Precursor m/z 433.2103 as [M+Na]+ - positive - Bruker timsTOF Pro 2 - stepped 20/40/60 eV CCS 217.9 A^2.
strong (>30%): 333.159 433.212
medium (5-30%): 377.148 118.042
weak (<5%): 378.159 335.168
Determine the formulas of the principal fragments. 377.148 C20H22N2NaO4+, 333.159 C21H21N2O2+, 118.042 C8H6O+
What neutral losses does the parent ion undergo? C4H8 (butene) to 377.148
What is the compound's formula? C24H30N2O4
Q: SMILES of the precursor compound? CC(C)(C)OC(=O)N1CCC(NC(=O)c2ccc(COc3ccccc3)cc2)CC1
Q: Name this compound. tert-butyl 4-[4-(phenoxymethyl)benzamido]piperidine-1-carboxylate
